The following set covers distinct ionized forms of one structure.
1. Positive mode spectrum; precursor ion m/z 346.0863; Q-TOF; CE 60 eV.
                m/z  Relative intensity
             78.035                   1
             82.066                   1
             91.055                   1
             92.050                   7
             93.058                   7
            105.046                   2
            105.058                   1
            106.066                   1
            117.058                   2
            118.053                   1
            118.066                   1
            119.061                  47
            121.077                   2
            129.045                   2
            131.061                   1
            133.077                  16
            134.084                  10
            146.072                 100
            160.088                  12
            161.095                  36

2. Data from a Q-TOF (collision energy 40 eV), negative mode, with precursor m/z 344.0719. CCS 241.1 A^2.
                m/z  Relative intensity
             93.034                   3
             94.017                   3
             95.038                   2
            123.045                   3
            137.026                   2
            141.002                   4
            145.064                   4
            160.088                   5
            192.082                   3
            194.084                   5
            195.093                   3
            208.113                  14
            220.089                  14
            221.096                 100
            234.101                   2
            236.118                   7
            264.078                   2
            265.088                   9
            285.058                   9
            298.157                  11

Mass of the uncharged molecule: 345.0790 from 346.0863 as [M+H]+; 345.0792 from 344.0719 as [M-H]-.
Q: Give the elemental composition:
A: C16H15N3O4S
Q: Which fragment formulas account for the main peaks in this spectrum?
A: from the [M-H]- precursor, 160.088 C9H10N3-; 141.002 C6H5O2S-; 123.045 C7H7O2-
Q: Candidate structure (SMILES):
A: Cc1c2ccc(NS(=O)(=O)c3ccc(C(=O)O)cc3)cc2nn1C
